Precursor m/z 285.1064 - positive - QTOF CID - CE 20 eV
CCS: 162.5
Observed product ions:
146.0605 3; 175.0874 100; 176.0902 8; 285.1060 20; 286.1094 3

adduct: [M+H]+
candidate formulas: C12H19ClF2O3 (+0.2 ppm), C16H16N2OS (+2.8 ppm), C8H12F4N6O (-6.2 ppm), C12H22ClFO2S (-7.7 ppm); 31 CHNOPSFCl formulas within 10 ppm
formula: C16H16N2OS
groups: tertiary amine, nitrile, benzene ring, thiophene
smiles: N#Cc1ccccc1OCCN1CCc2sccc2C1
